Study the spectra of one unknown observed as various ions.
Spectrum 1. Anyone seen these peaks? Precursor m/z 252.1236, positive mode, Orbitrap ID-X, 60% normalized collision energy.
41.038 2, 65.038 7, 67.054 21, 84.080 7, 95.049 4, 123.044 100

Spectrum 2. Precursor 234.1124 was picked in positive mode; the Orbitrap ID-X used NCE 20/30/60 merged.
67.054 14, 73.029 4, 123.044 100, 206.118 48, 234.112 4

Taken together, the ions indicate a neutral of 251.1163 from 252.1236 as [M+H]+, 251.1157 from 234.1124 as [M+H-H2O]+.
From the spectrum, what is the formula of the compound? C13H17NO4
Main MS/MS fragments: from the [M+H]+ precursor, 123.044 C7H7O2+, 95.049 C6H7O+, 84.080 C5H10N+, 67.054 C5H7+, 65.038 C5H5+
Please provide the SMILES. Cc1cc(C)c(C(=O)N2CCCCC2C(=O)O)o1
